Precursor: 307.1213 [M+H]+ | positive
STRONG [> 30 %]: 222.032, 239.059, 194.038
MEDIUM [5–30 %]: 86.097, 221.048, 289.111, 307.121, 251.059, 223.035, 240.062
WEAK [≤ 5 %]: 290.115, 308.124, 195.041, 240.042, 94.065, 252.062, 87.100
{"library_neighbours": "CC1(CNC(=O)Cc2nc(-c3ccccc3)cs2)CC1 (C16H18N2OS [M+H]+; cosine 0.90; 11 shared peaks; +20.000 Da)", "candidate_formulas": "C16H19ClN2O2 (+1.7 ppm), C14H15F5N2 (-5.0 ppm), C11H21F3O4S (+9.0 ppm), C17H22OS2 (+9.2 ppm), C14H18ClF3N2 (+9.7 ppm); 45 CHNOPSFCl formulas within 10 ppm", "formula": "C16H19ClN2O2", "fragments": "289.111 C16H18ClN2O+, 251.059 C12H12ClN2O2+, 239.059 C11H12ClN2O2+, 222.032 C11H9ClNO2+, 221.048 C11H10ClN2O+, 194.038 C10H9ClNO+, 86.097 C5H12N+", "neutral_losses": "H2O (water) to 289.111", "groups": "amide; lactam; benzene ring; aryl chloride", "smiles": "CC1(C)CC1NC(=O)C1CCN(c2cccc(Cl)c2)C1=O", "name": "1-(3-chlorophenyl)-N-[(1S)-2,2-dimethylcyclopropyl]-2-oxopyrrolidine-3-carboxamide", "instrument": "Bruker timsTOF Pro 2", "collision_energy": "20 eV", "ccs": "177.1"}
